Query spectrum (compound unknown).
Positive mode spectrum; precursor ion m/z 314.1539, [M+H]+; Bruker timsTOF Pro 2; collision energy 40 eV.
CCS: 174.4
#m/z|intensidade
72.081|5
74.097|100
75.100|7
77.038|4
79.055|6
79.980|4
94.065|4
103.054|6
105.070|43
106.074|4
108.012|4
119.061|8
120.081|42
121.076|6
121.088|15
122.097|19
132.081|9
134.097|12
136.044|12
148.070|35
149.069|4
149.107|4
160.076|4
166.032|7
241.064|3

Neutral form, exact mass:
313.1460
Which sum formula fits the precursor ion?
C14H24N3O3S+
Precursor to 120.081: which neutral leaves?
C6H14N2O3S
State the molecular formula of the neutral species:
C14H23N3O3S
Groups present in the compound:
amide; sulfonamide; benzene ring
Annotated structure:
CCc1cccc(NC(=O)CNS(=O)(=O)N(CC)CC)c1
